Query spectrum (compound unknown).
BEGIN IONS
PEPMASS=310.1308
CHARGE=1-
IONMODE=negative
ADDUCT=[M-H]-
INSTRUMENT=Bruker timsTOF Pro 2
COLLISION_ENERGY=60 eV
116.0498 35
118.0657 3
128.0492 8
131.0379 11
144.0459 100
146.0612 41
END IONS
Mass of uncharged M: 311.1382. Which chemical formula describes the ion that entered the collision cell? C16H16N5O2-. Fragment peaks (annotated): 146.0612 C9H8NO-; 144.0459 C9H6NO-; 131.0379 C6H3N4-; 128.0492 C9H6N-; 116.0498 C8H6N-. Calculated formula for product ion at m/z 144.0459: C9H6NO-. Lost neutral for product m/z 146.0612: C7H8N4O. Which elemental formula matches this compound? C16H17N5O2. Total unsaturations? 11. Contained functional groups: amide; lactam; benzene ring. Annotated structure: O=C1CC(C(=O)NCc2nnc3n2CCC3)c2ccccc2N1.
